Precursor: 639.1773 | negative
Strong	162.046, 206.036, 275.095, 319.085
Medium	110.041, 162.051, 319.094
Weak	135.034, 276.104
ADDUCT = [2M-H]-
NEUTRAL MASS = 320.0921
FORMULA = C14H13FN4O4
RDBE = 10
SMILES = O=C(O)C1COCCN1C(=O)c1cnn(-c2ccc(F)cc2)n1
INSTRUMENT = Bruker timsTOF Pro 2
COLLISION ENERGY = 40 eV
CCS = 223.4
